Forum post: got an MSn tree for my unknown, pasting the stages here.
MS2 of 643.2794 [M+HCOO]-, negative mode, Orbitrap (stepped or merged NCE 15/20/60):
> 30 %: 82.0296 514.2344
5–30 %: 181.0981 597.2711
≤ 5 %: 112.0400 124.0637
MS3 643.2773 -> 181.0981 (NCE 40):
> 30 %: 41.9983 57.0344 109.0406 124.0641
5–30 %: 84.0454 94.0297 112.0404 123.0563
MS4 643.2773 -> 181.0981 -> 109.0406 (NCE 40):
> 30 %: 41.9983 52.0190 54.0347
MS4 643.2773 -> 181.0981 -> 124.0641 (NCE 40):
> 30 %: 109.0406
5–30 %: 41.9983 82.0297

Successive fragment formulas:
C32H40FN4O9- -(C23H27FN2O7)-> C9H13N2O2- -(C4H8O)-> C5H5N2O-
C32H40FN4O9- -(C23H27FN2O7)-> C9H13N2O2- -(C3H5O)-> C6H8N2O-
{"formula": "C31H39FN4O7", "name": "Rupintrivir", "smiles": "CCOC(=O)C=CC(CC1CCNC1=O)NC(=O)C(CC(=O)C(NC(=O)c1cc(C)on1)C(C)C)Cc1ccc(F)cc1"}
